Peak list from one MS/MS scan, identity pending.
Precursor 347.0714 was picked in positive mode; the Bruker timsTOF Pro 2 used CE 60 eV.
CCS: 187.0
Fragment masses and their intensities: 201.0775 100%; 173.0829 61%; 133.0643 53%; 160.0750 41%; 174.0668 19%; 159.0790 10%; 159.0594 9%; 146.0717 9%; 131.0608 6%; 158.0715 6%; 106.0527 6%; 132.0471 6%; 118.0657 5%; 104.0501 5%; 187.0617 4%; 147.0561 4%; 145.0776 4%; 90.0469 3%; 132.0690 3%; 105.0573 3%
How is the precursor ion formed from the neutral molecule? [M+H]+
Formula: C16H12ClFN4O2
Identify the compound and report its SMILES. c1cc(F)cc(Cl)c1OCC(=O)Nc1ccc(-c2nnc[nH]2)cc1
